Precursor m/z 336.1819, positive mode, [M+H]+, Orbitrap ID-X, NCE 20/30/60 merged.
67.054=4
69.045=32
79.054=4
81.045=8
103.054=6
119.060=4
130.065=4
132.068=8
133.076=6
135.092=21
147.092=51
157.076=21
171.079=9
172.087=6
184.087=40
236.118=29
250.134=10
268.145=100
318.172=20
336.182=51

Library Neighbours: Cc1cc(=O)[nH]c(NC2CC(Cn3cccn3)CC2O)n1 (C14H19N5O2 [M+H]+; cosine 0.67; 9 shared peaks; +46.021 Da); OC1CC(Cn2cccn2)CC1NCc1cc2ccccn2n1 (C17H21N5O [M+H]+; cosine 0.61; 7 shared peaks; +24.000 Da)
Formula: C19H21N5O
Smiles: OC(c1ncc[nH]1)C1CCN(c2cnc(-c3ccccc3)cn2)CC1
